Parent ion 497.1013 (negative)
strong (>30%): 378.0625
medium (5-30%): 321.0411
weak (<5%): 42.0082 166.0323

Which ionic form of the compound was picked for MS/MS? [M-H]-. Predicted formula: C23H17F3N6O2S. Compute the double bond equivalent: 17. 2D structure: O=C(CSc1nnc(-c2ccncc2)n1-c1cccc(C(F)(F)F)c1)NC(=O)Nc1ccccc1. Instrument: Orbitrap ID-X. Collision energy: 15% (normalized).
